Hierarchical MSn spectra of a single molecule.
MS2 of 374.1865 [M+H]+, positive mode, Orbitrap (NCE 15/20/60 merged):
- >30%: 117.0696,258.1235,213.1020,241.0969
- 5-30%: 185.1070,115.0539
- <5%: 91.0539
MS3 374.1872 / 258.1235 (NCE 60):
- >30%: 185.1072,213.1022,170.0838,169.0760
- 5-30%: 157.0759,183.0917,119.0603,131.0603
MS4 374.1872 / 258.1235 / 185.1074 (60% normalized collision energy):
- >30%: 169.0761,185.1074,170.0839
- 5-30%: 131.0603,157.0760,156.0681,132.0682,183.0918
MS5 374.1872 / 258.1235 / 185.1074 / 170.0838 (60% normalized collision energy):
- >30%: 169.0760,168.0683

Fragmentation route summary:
C23H24N3O2+, minus C9H8 gives C14H16N3O2+, minus C2H3NO2 gives C12H13N2+, minus CH3 gives C11H10N2+
Which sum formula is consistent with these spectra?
C23H23N3O2
Write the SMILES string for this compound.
O=C(CN1C(=O)C2CCCC2=Nc2ccccc21)NC1CCc2ccccc21
